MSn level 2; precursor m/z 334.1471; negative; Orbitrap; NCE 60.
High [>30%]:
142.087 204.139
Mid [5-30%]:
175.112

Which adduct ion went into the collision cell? [M+HCOO]-
Elemental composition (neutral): C14H21F2NO3
Ring/double-bond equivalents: 4
Resolved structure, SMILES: C1CC(CC(=O)O)CCN1C(=O)C1CCC(F)(F)CC1
